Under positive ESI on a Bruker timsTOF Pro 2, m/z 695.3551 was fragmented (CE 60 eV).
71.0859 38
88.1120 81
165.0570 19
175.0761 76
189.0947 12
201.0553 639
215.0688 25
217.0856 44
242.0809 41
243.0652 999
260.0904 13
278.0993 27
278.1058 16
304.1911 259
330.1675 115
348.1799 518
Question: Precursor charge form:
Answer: [2M+H]+
Question: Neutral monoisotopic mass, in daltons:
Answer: 347.1733
Question: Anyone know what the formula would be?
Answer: C19H25NO5
Question: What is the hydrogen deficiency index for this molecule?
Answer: 8
Question: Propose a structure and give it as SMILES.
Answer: O1CCOc2cccc(C3C(C(=O)O)CCC(=O)N3CC(C)(C)C)c21
